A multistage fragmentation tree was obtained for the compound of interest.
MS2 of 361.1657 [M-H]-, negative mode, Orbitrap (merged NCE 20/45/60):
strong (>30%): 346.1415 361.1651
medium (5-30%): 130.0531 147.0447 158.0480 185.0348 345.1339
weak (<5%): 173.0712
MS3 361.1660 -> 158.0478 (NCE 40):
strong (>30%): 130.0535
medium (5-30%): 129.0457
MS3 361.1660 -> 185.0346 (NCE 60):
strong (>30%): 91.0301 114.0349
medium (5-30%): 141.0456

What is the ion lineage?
C21H21N4O2- -(C12H15N2O)-> C9H6N2O-
C21H21N4O2- -(C11H16N2)-> C10H5N2O2-
FORMULA: C21H22N4O2
SMILES: c1(-c2cn[nH]c2)ccc(C(=O)Nc2ccc3c(c2)CCNCC3)c(OC)c1
NAME: Melk-ti
